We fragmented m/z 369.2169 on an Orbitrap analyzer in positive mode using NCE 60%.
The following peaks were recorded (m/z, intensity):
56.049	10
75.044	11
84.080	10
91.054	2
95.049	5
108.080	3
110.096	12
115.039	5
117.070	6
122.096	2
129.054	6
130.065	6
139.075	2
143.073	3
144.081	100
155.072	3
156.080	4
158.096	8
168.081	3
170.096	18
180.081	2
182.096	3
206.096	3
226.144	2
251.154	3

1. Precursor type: [M+H]+
2. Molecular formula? C22H28N2O3
3. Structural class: Alkaloids and derivatives / Corynanthean-type alkaloids
4. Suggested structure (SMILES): CCC1CN2CCc3c([nH]c4ccccc34)C2CC1C(=COC)C(=O)OC
5. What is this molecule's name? Hirsutine
6. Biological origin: Uncaria rhynchophylla, Uncaria callophylla, among others
